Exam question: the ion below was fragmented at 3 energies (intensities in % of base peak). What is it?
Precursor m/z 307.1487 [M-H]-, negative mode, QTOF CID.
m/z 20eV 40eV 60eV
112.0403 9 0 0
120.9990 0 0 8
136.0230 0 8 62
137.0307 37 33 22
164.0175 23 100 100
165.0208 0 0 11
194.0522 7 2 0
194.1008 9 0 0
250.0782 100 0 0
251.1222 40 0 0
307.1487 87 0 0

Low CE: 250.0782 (C12H14N2O2S-) most intense. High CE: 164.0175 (C8H6NOS-) most intense.
Molecular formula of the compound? C16H24N2O2S
Candidate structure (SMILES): CCC(=O)NCC(=O)Nc1ccc(SC(C)CC)cc1C
Identify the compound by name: N-({[4-(butan-2-ylsulfanyl)-2-methylphenyl]carbamoyl}methyl)propanamide
